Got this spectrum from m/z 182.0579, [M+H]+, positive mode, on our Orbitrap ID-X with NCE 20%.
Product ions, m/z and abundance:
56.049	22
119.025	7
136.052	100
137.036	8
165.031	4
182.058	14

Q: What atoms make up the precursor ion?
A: C5H13NO4P+
Q: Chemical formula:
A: C5H12NO4P
Q: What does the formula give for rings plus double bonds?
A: 1
Q: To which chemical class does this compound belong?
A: Carboxylic acids and derivatives / Amino acids, peptides, and analogues
Q: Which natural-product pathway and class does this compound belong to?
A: Amino acids and Peptides > Small peptides > Aminoacids
Q: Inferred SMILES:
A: CP(=O)(O)CCC(N)C(=O)O
Q: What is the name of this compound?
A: Phosphinothricin
